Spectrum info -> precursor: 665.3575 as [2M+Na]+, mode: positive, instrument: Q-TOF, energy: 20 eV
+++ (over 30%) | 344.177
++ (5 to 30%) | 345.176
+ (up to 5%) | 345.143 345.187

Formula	C17H24FN3O2
